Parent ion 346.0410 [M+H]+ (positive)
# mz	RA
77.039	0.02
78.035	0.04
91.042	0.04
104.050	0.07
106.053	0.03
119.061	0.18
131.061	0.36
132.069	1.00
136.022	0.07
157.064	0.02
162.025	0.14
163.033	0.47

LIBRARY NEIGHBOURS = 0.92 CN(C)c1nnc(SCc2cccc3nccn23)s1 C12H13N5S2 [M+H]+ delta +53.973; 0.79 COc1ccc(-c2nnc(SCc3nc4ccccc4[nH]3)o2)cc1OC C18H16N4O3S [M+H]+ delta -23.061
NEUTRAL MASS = 345.0330
CANDIDATE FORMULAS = C16H9ClF5N (-1.9 ppm), C11H13Cl2N7S (+2.0 ppm), C12H10F3N5S2 (+2.2 ppm), C14H17ClNO3PS (-5.2 ppm); 116 CHNOPSFCl formulas within 10 ppm
FORMULA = C12H10F3N5S2
FRAGMENTS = 163.033 C8H7N2S+, 131.061 C8H7N2+, 119.061 C7H7N2+
SMILES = FC(F)(F)CNc1nnc(SCc2cccc3nccn23)s1
INSTRUMENT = Bruker timsTOF Pro 2
COLLISION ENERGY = 60 eV
CCS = 172.6
